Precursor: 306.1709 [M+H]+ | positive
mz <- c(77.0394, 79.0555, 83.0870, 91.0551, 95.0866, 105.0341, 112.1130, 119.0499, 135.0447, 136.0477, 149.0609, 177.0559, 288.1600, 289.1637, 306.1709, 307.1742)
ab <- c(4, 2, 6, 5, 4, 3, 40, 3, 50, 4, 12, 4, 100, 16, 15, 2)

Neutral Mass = 305.1627
Candidate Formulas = C14H24FNO5 (-0.7 ppm), C10H23N7O2S (+0.8 ppm), C17H23NO4 (+3.0 ppm), C8H22F3N7S (+8.8 ppm); 18 CHNOPSFCl formulas within 10 ppm
Formula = C17H23NO4
Precursor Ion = C17H24NO4+
Rdbe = 7
Groups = amide, alcohol, benzene ring
Smiles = CC1(O)CCCN(C(=O)CCc2cccc3c2OCO3)CC1
Instrument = Bruker timsTOF Pro 2
Collision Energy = stepped 20/40/60 eV
Ccs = 168.8
